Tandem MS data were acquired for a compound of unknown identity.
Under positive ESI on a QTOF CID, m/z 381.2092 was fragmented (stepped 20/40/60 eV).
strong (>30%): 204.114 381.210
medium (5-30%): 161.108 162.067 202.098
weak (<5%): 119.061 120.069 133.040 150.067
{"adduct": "[M+H]+", "formula": "C22H25FN4O", "smiles": "O=C(NCc1ccc(N2CCCC2)nc1)N1CC=C(c2ccc(F)cc2)CC1", "name": "4-(4-fluorophenyl)-N-{[6-(pyrrolidin-1-yl)pyridin-3-yl]methyl}-1,2,3,6-tetrahydropyridine-1-carboxamide"}
